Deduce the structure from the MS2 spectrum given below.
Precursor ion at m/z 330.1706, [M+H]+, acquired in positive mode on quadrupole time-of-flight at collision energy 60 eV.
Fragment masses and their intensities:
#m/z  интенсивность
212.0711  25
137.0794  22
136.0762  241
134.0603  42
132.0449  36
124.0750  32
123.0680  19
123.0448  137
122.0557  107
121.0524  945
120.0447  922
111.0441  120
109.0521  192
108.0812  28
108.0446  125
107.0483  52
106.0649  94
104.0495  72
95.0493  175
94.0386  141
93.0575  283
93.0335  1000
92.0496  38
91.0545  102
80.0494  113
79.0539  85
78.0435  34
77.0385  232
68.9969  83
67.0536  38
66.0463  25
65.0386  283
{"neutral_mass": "329.1627", "precursor_ion": "C19H24NO4+", "diagnostic_ions": "77.0385 = phenyl", "formula": "C19H23NO4", "rdbe": "9", "smiles": "COc1ccccc1NC(=O)COc1cccc(OCC(C)C)c1"}
